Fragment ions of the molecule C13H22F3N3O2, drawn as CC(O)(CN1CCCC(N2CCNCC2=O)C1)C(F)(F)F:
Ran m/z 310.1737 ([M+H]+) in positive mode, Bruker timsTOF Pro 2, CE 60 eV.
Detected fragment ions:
m/e;rel_int;label
79.036;18;C3H5F2+
82.066;26;C5H8N+
96.082;52;C6H10N+
97.089;71;C6H11N+
138.053;33;C5H7F3N+
156.064;27;C5H9F3NO+
182.079;95;C7H11F3NO+
210.111;100;C9H15F3NO+
